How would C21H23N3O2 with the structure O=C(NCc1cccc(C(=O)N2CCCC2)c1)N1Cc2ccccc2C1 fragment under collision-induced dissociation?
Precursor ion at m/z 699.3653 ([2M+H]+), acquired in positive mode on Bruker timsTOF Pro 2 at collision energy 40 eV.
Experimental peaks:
m/z 120.0810 intensiteit 22
m/z 231.1130 intensiteit 7
m/z 279.1134 intensiteit 16
m/z 350.1870 intensiteit 100
Collision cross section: 253.6
